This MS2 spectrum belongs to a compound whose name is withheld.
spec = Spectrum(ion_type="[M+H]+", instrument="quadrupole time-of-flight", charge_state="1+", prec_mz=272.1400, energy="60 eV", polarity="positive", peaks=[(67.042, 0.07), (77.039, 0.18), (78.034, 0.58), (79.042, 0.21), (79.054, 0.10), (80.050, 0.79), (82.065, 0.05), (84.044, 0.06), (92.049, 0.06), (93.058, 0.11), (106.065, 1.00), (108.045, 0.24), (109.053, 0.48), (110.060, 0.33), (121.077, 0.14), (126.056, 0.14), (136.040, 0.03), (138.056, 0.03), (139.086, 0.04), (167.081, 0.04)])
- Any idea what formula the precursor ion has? C15H18N3O2+
- Main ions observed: 106.065 C7H8N+, 80.050 C5H6N+, 78.034 C5H4N+
- What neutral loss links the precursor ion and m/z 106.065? C8H10N2O2
- Neutral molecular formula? C15H17N3O2
- Calculate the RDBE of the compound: 9
- Notes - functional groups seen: amide; pyridine
- Can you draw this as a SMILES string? C(=O)(c1ccn(C)c(=O)c1)N(C)C(C)c1cccnc1
- State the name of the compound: N,1-dimethyl-2-oxo-N-[1-(pyridin-3-yl)ethyl]-1,2-dihydropyridine-4-carboxamide
